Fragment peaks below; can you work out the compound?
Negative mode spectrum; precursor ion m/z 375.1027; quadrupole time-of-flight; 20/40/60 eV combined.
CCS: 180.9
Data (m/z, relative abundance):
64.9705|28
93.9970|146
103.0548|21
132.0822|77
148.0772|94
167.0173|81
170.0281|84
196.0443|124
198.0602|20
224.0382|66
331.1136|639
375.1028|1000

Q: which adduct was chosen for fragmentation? [M-H]-
Neutral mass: 376.1093
Proposed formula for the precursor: C18H19N2O5S-
MS2 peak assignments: 331.1136 C17H19N2O3S-; 196.0443 C9H10NO2S-; 93.9970 CH4NO2S-
Identify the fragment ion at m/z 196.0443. C9H10NO2S-
In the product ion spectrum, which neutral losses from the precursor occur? CO2 (carbon dioxide) to 331.1136
Suggest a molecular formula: C18H20N2O5S
Unsaturation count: 10
Notes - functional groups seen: carboxylic acid, amide, sulfonamide, benzene ring
Q: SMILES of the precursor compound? CNS(=O)(=O)c1ccc(CCC(=O)NCc2ccc(C(=O)O)cc2)cc1
Library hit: 4-({3-[4-(methylsulfamoyl)phenyl]propanamido}methyl)benzoic acid
